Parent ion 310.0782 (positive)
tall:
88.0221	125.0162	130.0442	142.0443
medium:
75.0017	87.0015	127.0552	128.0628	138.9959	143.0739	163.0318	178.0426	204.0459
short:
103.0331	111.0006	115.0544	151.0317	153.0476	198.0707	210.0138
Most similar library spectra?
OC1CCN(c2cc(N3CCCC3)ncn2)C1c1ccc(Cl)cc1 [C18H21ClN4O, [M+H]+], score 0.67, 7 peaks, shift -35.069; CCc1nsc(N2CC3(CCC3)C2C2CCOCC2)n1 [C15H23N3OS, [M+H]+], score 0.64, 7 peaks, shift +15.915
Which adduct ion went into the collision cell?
[M+H]+
Which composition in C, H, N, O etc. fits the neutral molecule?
C14H16ClN3OS
Parent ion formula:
C14H17ClN3OS+
Predicted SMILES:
c1(Cl)ccc(C2C(O)CCN2c2nc(CC)ns2)cc1
Best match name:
rac-(2R,3R)-2-(4-chlorophenyl)-1-(3-ethyl-1,2,4-thiadiazol-5-yl)pyrrolidin-3-ol
MS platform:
Bruker timsTOF Pro 2
Collision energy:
40 eV
CCS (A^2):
165.8
